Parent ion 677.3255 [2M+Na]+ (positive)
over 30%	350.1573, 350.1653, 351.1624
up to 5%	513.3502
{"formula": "C17H21N5O2", "instrument": "Bruker timsTOF Pro 2", "collision_energy": "stepped 20/40 eV", "ccs": "255.8"}
